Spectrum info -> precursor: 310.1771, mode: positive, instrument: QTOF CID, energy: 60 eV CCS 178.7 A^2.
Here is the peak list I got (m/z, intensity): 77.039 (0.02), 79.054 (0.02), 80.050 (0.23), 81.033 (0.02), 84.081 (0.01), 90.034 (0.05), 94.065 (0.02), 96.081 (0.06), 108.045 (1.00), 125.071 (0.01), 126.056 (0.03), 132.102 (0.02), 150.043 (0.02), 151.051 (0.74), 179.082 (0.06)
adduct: [M+H]+
neutral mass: 309.1689
precursor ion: C15H24N3O4+
formula: C15H23N3O4
smiles: CCOc1ccc(NC(=O)N2CC(CO)C(CO)C2)nc1C
